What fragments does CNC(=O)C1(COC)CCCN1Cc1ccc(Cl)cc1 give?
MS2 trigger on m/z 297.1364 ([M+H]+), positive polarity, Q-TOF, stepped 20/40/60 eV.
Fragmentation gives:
moz 89.0387 i 7 label C7H5+
moz 99.0000 i 4
moz 125.0159 i 100 label C7H6Cl+
moz 238.1001 i 60 label C13H17ClNO+
moz 265.1110 i 6 label C14H18ClN2O+
moz 297.1370 i 15 label C15H22ClN2O2+
Collision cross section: 169.4
